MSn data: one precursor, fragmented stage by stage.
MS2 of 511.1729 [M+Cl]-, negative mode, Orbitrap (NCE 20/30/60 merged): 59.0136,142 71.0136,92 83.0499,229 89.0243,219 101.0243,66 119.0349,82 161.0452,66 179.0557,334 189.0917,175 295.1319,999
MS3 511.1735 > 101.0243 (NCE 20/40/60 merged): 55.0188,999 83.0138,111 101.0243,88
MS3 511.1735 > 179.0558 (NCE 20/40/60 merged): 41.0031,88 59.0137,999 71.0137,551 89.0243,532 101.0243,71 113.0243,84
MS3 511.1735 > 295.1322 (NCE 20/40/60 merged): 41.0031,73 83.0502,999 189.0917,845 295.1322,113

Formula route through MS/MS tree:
C25H32ClO9- -(C21H27ClO6)-> C4H5O3-
C25H32ClO9- -(C19H21ClO3)-> C6H11O6-
- What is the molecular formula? C25H32O9
- Class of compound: Diarylheptanoids / Linear diarylheptanoids
- Structure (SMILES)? O=C(CCc1ccc(O)cc1)CC(CCc1ccc(O)cc1)OC1OC(CO)C(O)C(O)C1O
- What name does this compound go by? 1,7-bis(4-hydroxyphenyl)-5-[(2R,3R,4S,5S,6R)-3,4,5-trihydroxy-6-(hydroxymethyl)oxan-2-yl]oxyheptan-3-one
- Family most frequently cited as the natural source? Betulaceae
